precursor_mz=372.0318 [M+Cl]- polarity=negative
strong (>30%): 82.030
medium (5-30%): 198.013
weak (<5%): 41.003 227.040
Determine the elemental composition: C15H13ClFN3O3
Predicted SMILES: Cc1cc(C(=O)N2CC(C(=O)Nc3ccc(F)c(Cl)c3)C2)no1
MS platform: Orbitrap ID-X
Collision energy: 60% (normalized)
